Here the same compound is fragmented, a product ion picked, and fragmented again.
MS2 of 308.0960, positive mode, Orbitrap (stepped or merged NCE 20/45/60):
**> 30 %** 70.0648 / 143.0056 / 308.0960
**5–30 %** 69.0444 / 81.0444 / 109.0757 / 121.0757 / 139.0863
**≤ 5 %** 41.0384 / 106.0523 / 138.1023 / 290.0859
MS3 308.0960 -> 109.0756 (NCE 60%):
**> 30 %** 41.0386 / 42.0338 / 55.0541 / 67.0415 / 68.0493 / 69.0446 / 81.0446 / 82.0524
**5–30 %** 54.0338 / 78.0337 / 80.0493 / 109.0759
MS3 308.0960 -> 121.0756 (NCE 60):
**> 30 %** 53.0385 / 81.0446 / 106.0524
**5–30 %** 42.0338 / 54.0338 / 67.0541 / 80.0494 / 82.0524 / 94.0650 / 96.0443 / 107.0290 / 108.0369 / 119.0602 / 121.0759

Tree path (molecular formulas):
C15H16ClFN3O+ -(C9H7ClFNO)-> C6H9N2+
C15H16ClFN3O+ -(C8H7ClFNO)-> C7H9N2+
Adduct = [M+H]+
Formula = C15H15ClFN3O
Smiles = O=C(Cc1c(F)cccc1Cl)N1CC(Cn2ccnc2)C1
